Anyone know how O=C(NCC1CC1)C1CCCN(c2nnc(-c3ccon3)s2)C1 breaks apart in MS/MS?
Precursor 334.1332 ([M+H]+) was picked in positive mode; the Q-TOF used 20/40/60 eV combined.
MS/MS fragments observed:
[334.1341, 100];[263.0603, 85];[245.0498, 14];[170.0028, 13];[94.0656, 9];[181.0187, 6];[235.0656, 6];[207.0345, 5]
CCS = 178.5
